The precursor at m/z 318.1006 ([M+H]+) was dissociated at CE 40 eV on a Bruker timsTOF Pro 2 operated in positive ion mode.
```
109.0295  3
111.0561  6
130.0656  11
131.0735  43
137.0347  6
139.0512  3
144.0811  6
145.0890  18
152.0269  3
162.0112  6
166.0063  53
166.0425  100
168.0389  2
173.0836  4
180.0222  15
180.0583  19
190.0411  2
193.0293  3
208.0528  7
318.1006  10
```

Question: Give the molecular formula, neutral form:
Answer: C16H16ClN3O2
Question: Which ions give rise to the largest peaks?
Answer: 208.0528 C11H11ClNO+; 180.0583 C10H11ClN+; 166.0425 C9H9ClN+; 166.0063 C8H5ClNO+; 145.0890 C10H11N+; 137.0347 C6H5N2O2+; 131.0735 C9H9N+; 130.0656 C9H8N+
Question: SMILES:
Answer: c1ccc2c(c1Cl)C(C)(C)CN2C(=O)c1ccc(=O)n(C)n1
Question: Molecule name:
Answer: 6-(4-chloro-3,3-dimethyl-2,3-dihydro-1H-indole-1-carbonyl)-2-methyl-2,3-dihydropyridazin-3-one
